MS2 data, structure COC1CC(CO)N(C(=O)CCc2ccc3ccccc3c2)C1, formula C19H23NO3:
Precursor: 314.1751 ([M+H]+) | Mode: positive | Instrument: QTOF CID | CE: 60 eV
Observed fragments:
major (>30%)	115.0545, 141.0703 [C11H9+]
moderate (5-30%)	82.0655 [C5H8N+], 153.0708 [C12H9+], 155.0857 [C12H11+]
minor (<5%)	80.0496 [C5H6N+], 100.0758 [C5H10NO+], 154.0771 [C12H10+]
Collision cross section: 167.7
